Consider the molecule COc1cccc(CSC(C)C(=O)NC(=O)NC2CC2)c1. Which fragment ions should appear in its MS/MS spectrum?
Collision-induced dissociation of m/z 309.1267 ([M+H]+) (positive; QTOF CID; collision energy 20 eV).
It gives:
INTENSE: 121.065. MODERATE: 147.081	161.097	181.069	209.063. FAINT: 91.055	101.071	155.082	309.128.
